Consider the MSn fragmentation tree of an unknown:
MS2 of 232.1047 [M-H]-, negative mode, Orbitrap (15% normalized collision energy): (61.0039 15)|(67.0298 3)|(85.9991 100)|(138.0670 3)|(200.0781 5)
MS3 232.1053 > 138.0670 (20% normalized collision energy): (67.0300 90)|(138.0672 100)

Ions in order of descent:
C7H14N5O4- -(CH6N2O3)-> C6H8N3O-
FORMULA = C7H15N5O4
SMILES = [O-][N+](=O)NC(N)=NCCCC(N)C(=O)OC
